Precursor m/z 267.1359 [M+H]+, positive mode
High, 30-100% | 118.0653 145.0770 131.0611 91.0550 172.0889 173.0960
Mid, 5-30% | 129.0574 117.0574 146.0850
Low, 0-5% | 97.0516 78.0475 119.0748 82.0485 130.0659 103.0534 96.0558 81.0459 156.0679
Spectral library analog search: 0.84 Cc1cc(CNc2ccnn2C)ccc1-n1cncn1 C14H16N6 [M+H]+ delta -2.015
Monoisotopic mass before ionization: 266.1280
Candidate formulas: C14H14N6 (+2.4 ppm), C10H22N2O4S (-5.3 ppm), C18H18O2 (-7.7 ppm), C11H20F2N2OS (+8.2 ppm); 17 CHNOPSFCl formulas within 10 ppm
Which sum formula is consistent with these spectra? C14H14N6
Which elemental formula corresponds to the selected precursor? C14H15N6+
Peak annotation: 173.0960 C10H11N3+; 172.0889 C10H10N3+; 118.0653 C8H8N+; 117.0574 C8H7N+; 91.0550 C7H7+
Which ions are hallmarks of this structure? 91.0550 = benzyl/tropylium
Identify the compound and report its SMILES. c1cc(-n2cncn2)c(C)cc1CNc1cnccn1
Can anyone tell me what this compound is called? N-{[3-methyl-4-(1H-1,2,4-triazol-1-yl)phenyl]methyl}pyrazin-2-amine
Which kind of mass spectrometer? Bruker timsTOF Pro 2
CE: 40 eV
Collision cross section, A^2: 170.2
